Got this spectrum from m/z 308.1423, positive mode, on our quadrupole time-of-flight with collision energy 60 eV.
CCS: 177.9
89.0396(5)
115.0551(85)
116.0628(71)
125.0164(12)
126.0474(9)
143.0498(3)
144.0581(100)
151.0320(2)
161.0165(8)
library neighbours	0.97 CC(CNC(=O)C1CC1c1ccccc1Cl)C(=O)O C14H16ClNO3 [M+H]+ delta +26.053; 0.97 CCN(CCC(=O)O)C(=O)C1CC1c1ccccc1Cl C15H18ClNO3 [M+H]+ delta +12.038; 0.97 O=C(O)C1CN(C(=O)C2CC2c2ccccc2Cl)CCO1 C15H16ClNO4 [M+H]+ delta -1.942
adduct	[M+H]+
formula	C17H22ClNO2
diagnostic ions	125.0164 = chlorobenzyl
groups	amide; alcohol; benzene ring; piperidine; aryl chloride
smiles	N1(C(=O)C2CC2c2cccc(Cl)c2)CCC(CCO)CC1
